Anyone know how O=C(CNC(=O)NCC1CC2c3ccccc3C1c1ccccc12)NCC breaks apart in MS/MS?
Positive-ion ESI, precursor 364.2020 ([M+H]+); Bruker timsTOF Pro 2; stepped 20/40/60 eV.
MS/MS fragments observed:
m/z (Th) | Relative | label
91.0545 | 3 | C7H7+
103.0870 | 100 | C4H11N2O+
178.0782 | 8 | C14H10+
319.1448 | 9 | C20H19N2O2+
320.1439 | 3 | 
CCS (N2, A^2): 191.5
